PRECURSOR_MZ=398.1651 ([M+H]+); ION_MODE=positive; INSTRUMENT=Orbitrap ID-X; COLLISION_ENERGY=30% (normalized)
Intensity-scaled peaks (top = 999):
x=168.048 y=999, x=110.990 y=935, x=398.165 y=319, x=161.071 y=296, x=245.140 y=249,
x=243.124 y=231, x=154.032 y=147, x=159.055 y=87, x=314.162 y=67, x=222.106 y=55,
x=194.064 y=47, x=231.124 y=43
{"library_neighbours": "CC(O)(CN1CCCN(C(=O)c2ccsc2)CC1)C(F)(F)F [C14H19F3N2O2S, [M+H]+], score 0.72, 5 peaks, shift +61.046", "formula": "C20H23N5O2S", "fragments": "314.162 C16H20N5O2+, 245.140 C13H17N4O+, 243.124 C13H15N4O+, 194.064 C10H12NOS+, 168.048 C8H10NOS+, 159.055 C9H7N2O+, 154.032 C7H8NOS+, 110.990 C5H3OS+", "groups": "amide, pyridine, thiophene", "smiles": "CCCc1noc(-c2cccnc2N2CCCN(C(=O)c3cccs3)CC2)n1", "name": "1-[3-(3-PROPYL-1,2,4-OXADIAZOL-5-YL)PYRIDIN-2-YL]-4-(THIOPHENE-2-CARBONYL)-1,4-DIAZEPANE"}
